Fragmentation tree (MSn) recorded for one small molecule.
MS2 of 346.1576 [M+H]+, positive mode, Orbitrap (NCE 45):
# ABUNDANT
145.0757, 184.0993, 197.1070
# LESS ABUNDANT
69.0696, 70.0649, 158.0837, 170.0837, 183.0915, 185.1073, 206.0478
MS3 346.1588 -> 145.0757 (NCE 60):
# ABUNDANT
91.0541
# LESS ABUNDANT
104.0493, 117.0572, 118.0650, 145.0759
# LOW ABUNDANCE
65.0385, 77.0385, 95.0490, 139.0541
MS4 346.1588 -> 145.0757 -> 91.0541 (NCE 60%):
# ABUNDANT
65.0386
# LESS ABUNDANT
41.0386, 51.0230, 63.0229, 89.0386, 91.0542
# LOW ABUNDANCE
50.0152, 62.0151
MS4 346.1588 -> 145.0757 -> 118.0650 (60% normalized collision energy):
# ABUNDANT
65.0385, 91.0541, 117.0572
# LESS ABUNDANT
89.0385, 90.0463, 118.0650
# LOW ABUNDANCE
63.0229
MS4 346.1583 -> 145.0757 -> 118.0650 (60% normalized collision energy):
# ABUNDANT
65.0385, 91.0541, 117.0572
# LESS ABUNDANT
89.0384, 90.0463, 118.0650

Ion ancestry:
C18H24N3O2S+ -(C9H15NO2S)-> C9H9N2+ -(C2H2N2)-> C7H7+
C18H24N3O2S+ -(C9H15NO2S)-> C9H9N2+ -(CHN)-> C8H8N+
C18H24N3O2S+ -(C9H15NO2S)-> C9H9N2+ -(CHN)-> C8H8N+
Proposed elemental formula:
C18H23N3O2S
Which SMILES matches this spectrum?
O=S(=O)(CCC1CC1)N1CCCC1c1ncc(-c2ccccc2)[nH]1
